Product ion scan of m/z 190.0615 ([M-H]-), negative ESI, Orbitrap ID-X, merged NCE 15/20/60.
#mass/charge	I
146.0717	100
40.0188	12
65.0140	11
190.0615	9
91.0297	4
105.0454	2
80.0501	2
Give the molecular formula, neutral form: C9H9N3O2. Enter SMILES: Cn1ccc(-c2cc(C(=O)O)[nH]n2)c1.
